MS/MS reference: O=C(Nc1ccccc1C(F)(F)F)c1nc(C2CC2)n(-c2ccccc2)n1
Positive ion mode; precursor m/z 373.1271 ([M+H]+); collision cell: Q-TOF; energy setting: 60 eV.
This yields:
strong (>30%): 117.045 77.039
medium (5-30%): 90.034 89.039 212.082 65.039
weak (<5%): 145.040 190.065 95.030
